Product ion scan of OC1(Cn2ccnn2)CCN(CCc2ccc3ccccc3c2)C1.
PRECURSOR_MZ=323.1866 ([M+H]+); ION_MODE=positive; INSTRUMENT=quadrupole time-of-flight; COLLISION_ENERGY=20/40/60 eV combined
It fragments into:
# above 30% of base peak
155.087 323.187
# 5-30%
96.081 115.055 127.055 128.063 129.071 153.071 154.078 181.110
Ion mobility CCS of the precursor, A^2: 174.2
